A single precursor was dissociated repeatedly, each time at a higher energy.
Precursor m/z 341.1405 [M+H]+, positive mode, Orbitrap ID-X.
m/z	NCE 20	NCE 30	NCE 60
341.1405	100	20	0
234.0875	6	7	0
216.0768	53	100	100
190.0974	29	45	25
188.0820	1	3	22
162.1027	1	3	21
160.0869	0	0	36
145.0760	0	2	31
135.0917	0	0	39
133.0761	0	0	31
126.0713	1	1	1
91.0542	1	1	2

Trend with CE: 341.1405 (C18H18FN4O2+) dominant early, 216.0768 (C11H10N3O2+) dominant late.
Molecular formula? C18H17FN4O2. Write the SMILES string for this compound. Cc1ccn2c(=O)c(NC(=O)Nc3ccc(C)c(F)c3)c(C)nc2c1.
